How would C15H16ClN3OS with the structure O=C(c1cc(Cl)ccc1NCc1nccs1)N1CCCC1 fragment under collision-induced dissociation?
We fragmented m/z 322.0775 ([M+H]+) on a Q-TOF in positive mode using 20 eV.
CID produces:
# s (30-100%)
251.0046 [C11H8ClN2OS+]
# m (5-30%)
72.0815 [C4H10N+] 237.0796 [C12H14ClN2O+] 304.0675 [C15H15ClN3S+] 322.0782 [C15H17ClN3OS+]
# w (0-5%)
168.0214 [C8H7ClNO+]
